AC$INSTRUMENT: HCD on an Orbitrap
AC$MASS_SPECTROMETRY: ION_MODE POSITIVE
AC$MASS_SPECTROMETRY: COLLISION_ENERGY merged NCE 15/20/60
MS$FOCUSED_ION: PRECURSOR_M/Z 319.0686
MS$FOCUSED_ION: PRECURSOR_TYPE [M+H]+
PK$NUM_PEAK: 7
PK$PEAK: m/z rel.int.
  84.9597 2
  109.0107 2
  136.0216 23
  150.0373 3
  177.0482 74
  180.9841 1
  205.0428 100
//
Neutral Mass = 318.0609
Precursor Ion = C14H15N4OS2+
Fragments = 205.0428 C10H9N2OS+; 177.0482 C9H9N2S+; 136.0216 C7H6NS+
Formula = C14H14N4OS2
Rdbe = 10
Groups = amide; aniline nitrogen; benzene ring; thiazole
Smiles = c1ccc2sc(N(C)CC(=O)Nc3nc(C)cs3)nc2c1
